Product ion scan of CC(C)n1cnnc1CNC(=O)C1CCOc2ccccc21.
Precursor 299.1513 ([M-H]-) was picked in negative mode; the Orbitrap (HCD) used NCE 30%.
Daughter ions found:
Abundant (>30%): 97.0514 133.0653
Less abundant (5-30%): 159.0446 257.1036 299.1510
